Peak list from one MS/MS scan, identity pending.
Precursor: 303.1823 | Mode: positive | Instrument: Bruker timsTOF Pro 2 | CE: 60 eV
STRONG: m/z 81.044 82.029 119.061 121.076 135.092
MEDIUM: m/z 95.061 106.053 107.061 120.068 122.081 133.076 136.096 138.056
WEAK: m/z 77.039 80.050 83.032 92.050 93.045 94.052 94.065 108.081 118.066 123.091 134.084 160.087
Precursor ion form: [M+H]+. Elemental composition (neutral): C16H22N4O2. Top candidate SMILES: CCc1onc(C)c1C(=O)N(C)CC1CCn2ccnc2C1.
